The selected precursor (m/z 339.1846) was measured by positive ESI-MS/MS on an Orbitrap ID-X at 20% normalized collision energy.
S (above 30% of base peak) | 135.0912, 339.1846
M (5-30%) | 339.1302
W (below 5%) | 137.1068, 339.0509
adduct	[M+H]+
neutral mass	338.1776
candidate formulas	C14H28FN2O4P (+0.7 ppm), C16H26N4O2S (-1.0 ppm), C16H23F5N2 (-2.4 ppm), C18H27ClN2O2 (+3.6 ppm); 16 CHNOPSFCl formulas within 5 ppm
formula	C16H26N4O2S
fragments	135.0912 C8H11N2+
groups	tertiary amine; sulfonamide; pyrazole
smiles	Cn1nc2c(c1CN1CCCN(S(=O)(=O)C3CC3)CC1)CCC2
name	1-(cyclopropanesulfonyl)-4-({2-methyl-2H,4H,5H,6H-cyclopenta[c]pyrazol-3-yl}methyl)-1,4-diazepane
